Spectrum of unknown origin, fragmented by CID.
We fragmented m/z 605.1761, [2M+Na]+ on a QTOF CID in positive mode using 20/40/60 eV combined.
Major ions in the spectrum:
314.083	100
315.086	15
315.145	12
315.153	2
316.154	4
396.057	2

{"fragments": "314.083 C15H17NNaO3S+", "formula": "C15H17NO3S", "smiles": "C=CCNS(=O)(=O)c1ccc2cc(OCC)ccc2c1"}
